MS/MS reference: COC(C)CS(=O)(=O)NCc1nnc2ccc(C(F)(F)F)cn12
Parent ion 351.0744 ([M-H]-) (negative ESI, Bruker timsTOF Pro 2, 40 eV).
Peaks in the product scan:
strong (>30%): 186.029 [C7H3F3N3-] 146.016 [C7HFN3-] 126.010
medium (5-30%): 166.023 [C7H2F2N3-] 139.011 119.004 116.025 [C6H2N3-] 95.005
weak (<5%): 107.017 [C3H7O2S-]
